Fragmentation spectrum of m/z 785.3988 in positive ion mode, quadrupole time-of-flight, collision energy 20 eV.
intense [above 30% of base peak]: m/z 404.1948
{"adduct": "[2M+Na]+", "neutral_mass": "381.2052", "formula": "C22H27N3O3"}
